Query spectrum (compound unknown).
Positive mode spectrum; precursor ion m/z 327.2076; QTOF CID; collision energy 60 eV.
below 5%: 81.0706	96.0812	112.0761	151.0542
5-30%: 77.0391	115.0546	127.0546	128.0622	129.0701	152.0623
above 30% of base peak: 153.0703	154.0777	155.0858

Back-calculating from [M+H]+, 327.2076 - 1.0073 yields a neutral mass of 326.2003 Da.
27 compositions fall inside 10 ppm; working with C20H26N2O2 (+2.7 ppm; RDBE 9).
Candidate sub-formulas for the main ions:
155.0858 C12H11+, loss of C8H16N2O2
154.0777 C12H10+, loss of C8H17N2O2
153.0703 C12H9+, loss of C8H18N2O2
152.0623 C12H8+, loss of C8H19N2O2
129.0701 C10H9+, loss of C10H18N2O2
128.0622 C10H8+, loss of C10H19N2O2
127.0546 C10H7+, loss of C10H20N2O2
The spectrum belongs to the C20H26N2O2 compound CNC(=O)CC1(O)CCCN(CCc2ccc3ccccc3c2)C1.
